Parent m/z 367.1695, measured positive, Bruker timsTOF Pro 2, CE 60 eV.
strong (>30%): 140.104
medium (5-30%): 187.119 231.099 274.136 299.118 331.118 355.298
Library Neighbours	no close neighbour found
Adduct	[M+H]+
Formula	C18H26N2O4S
Smiles	CC(CNS(=O)(=O)c1cccc2c1OC(C)(C)C2)N1CCCCC1=O
Name	2,2-dimethyl-N-[2-(2-oxopiperidin-1-yl)propyl]-2,3-dihydro-1-benzofuran-7-sulfonamide
